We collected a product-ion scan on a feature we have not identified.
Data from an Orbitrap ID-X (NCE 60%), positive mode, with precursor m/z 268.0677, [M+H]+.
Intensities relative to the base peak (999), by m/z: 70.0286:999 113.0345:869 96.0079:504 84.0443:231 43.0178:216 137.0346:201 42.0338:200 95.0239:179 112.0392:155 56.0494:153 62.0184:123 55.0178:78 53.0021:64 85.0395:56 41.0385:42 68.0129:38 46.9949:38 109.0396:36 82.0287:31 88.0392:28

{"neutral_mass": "267.0604", "formula": "C9H9N5O5", "smiles": "c1cn2c(nc1=O)OC1C2OC(CO)(N=[N+]=[N-])C1O"}
